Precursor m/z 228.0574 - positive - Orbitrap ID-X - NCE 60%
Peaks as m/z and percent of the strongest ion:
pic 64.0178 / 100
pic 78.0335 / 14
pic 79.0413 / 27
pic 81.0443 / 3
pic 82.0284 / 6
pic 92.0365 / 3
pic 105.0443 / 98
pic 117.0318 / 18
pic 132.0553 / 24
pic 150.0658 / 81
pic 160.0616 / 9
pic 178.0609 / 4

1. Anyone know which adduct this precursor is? [M+H]+
2. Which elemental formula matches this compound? C9H7F2N3O2
3. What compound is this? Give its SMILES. c1(C(F)F)nc2cnn(C)c2cc1C(=O)O
